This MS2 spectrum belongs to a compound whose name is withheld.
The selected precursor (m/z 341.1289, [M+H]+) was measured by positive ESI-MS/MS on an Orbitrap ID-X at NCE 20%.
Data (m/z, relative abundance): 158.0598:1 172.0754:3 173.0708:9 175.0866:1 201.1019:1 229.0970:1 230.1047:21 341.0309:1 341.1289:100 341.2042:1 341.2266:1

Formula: C19H17FN2O3
Smiles: CC(Oc1ccccc1F)C(=O)NCc1cncc(-c2ccco2)c1
